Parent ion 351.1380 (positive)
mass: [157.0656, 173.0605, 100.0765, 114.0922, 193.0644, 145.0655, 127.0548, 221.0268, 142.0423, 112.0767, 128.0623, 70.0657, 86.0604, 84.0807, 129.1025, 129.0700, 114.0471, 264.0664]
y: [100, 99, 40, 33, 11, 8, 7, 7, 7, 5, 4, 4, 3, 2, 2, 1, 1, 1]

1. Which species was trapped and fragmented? [M+H]+
2. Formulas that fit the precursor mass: C17H22N2O4S (+2.0 ppm), C8H21F3N8S2 (+7.0 ppm), C13H15F5N6 (+8.2 ppm); 81 CHNOPSFCl formulas within 10 ppm
3. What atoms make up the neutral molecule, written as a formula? C17H22N2O4S
4. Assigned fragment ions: 221.0268 C11H9O3S+; 193.0644 C6H13N2O3S+; 157.0656 C11H9O+; 145.0655 C10H9O+; 142.0423 C10H6O+; 127.0548 C10H7+; 114.0922 C6H12NO+; 100.0765 C5H10NO+
5. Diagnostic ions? 100.0765 = methylene-morpholinium
6. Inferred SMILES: COc1ccc(S(=O)(=O)NCCN2CCOCC2)c2ccccc12
7. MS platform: Bruker timsTOF Pro 2
8. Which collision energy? 40 eV
9. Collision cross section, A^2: 180.7
